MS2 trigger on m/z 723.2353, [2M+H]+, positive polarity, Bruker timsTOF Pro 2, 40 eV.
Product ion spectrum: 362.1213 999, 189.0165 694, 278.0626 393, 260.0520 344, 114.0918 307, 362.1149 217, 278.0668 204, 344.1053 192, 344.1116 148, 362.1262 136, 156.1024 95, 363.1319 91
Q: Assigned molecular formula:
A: C16H18F3NO5
Q: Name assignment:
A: 3-[N-(oxan-4-yl)-1-[4-(trifluoromethoxy)phenyl]formamido]propanoic acid
Q: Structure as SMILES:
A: O=C(O)CCN(C(=O)c1ccc(OC(F)(F)F)cc1)C1CCOCC1
